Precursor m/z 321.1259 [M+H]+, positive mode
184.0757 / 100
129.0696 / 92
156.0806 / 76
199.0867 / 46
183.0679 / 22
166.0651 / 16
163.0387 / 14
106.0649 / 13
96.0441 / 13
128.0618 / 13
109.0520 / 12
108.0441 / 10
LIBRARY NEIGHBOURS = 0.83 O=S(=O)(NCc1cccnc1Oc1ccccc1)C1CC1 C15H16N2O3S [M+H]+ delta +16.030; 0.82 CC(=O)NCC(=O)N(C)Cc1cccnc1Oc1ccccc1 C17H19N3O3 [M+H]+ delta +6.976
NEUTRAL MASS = 320.1195
CANDIDATE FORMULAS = C10H23Cl2FN4O2 (+1.3 ppm), C9H23ClFN4O3P (+1.8 ppm), C16H20N2O3S (-2.6 ppm); 30 CHNOPSFCl formulas within 5 ppm
FORMULA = C16H20N2O3S
SMILES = CCCS(=O)(=O)N(C)Cc1cccnc1Oc1ccccc1
NAME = N-METHYL-N-[(2-PHENOXYPYRIDIN-3-YL)METHYL]PROPANE-1-SULFONAMIDE
INSTRUMENT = Orbitrap ID-X
COLLISION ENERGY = 60% (normalized)
